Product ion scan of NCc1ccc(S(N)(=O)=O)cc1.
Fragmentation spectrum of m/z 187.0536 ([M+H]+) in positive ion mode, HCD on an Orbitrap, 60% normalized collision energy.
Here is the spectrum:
46.9949 2
62.0182 3
62.9897 4
63.9849 24
77.0383 3
79.0539 14
95.0489 13
105.0444 3
106.0648 100
107.0489 28
